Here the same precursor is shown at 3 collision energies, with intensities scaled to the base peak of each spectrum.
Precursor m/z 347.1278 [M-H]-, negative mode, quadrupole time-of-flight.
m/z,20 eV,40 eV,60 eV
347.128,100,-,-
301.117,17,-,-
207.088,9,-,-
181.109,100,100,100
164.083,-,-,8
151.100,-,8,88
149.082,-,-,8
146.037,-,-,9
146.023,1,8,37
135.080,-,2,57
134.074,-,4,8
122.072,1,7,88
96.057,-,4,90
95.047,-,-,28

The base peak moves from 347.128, C17H20ClN4O2-, at the lowest energy to 181.109, C8H13N4O-, at the highest.
fragments	181.109 C8H13N4O-, 151.100 C7H11N4-, 135.080 C9H11O-, 122.072 C6H8N3-, 96.057 C4H6N3-, 95.047 C4H5N3-
formula	C17H21ClN4O2
smiles	Cc1nnc(C2OCCC2CNC(=O)Cc2c(C)cccc2Cl)[nH]1
